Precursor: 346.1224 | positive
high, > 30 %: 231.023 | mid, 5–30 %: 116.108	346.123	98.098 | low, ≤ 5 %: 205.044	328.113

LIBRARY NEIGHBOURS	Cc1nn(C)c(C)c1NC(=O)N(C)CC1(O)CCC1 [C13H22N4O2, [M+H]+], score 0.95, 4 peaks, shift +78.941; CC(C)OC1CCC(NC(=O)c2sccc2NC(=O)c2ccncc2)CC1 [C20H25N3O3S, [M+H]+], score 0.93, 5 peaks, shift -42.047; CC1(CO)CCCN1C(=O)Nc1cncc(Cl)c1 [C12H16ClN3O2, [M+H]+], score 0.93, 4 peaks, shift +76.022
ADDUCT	[M+H]+
FORMULA	C17H19N3O3S
FRAGMENTS	231.023 C11H7N2O2S+, 205.044 C10H9N2OS+, 116.108 C6H14NO+, 98.098 C6H12N+
SMILES	O=C(Nc1ccsc1C(=O)NC1CCCCC1O)c1ccncc1
INSTRUMENT	Bruker timsTOF Pro 2
COLLISION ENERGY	20 eV
CCS	192.9
